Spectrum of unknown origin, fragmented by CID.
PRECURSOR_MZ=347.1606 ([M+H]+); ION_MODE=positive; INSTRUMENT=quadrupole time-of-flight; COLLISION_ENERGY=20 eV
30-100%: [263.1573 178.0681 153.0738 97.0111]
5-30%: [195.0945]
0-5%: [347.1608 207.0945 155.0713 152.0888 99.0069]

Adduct [M+H]+ -> M = 347.1606 - 1.0073 = 346.1533 Da
Mass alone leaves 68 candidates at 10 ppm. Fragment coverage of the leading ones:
C11H22N8O3S -0.7 ppm, 100%
C16H24F2N2O2S +1.9 ppm, 100%
C13H22F4N2O4 +5.1 ppm, 99%
The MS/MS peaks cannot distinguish C16H24F2N2O2S from C11H22N8O3S. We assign C16H24F2N2O2S (+1.9 ppm error, RDBE 5).
Subformula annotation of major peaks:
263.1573 C15H23N2S+, loss of CH2F2O2
207.0945 C11H15N2S+, loss of C5H10F2O2
195.0945 C10H15N2S+, loss of C6H10F2O2
178.0681 C10H12NS+, loss of C6H13F2NO2
153.0738 C9H13S+, loss of C7H12F2N2O2
152.0888 C6H12F2NO+, loss of C10H13NOS
97.0111 C5H5S+, loss of C11H20F2N2O2
Confirmed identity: 2-(difluoromethyl)-2-methyl-N-[3-methyl-1-(thiophen-2-yl)butyl]morpholine-4-carboxamide, C16H24F2N2O2S, CC(C)CC(NC(=O)N1CCOC(C)(C(F)F)C1)c1cccs1
